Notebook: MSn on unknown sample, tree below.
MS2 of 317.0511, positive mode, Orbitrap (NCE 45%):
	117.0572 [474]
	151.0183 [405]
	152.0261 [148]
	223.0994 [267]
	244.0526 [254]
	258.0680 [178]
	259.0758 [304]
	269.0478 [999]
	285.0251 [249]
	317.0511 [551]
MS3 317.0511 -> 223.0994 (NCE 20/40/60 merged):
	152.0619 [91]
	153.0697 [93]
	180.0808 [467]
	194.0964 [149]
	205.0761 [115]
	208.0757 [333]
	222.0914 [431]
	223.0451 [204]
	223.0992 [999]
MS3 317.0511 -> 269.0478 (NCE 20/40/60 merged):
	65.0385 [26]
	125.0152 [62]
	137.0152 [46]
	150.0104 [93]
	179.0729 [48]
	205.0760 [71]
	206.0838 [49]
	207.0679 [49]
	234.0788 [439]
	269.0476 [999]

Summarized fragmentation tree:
C16H14ClN2OS+ -(CH4S)-> C15H10ClN2O+
ADDUCT	[M+H]+
FORMULA	C16H13ClN2OS
SMILES	COc1ccccc1-n1c(-c2ccc(Cl)cc2)c[nH]c1=S
NAME	5-(4-chlorophenyl)-1-(2-methoxyphenyl)-1H-imidazole-2-thiol
